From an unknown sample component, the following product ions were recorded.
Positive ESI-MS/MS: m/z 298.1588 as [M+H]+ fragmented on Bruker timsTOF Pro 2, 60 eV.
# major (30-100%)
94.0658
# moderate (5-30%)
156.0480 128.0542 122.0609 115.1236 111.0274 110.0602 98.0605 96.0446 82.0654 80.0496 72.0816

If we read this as [M+H]+, the neutral should be 298.1588 - 1.0073 = 297.1515 Da.
Filtering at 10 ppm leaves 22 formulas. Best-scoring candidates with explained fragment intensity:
C14H23N3O2S +1.4 ppm, 100%
C19H20FNO -4.6 ppm, 78%
C16H24ClNO2 +6.6 ppm, 78%
C16H21F2NO2 -8.5 ppm, 84%
C14H20FN3O3 +8.9 ppm, 88%
Annotation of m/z 128.0542 as C6H10NS+ requires C14H23N3O2S; C14H20FN3O3 cannot supply it.
The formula C14H23N3O2S best accounts for the observed fragments, at +1.4 ppm and RDBE 5.
Main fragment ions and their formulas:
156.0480 C7H10NOS+, loss of C7H14N2O
128.0542 C6H10NS+, loss of C8H14N2O2
122.0609 C7H8NO+, loss of C7H16N2OS
110.0602 C6H8NO+, loss of C8H16N2OS
98.0605 C5H8NO+, loss of C9H16N2OS
94.0658 C6H8N+, loss of C8H16N2O2S
82.0654 C5H8N+, loss of C9H16N2O2S
Fragment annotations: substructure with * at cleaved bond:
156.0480 *C1CSC2(C)CCC(=O)N12
98.0605 *N1C(=O)CCC1(*)C
82.0654 *CN(C)CC(*)C
The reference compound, C1C(C)N(C(=O)C2CSC3(C)CCC(=O)N23)CCN1C, has the formula C14H23N3O2S.
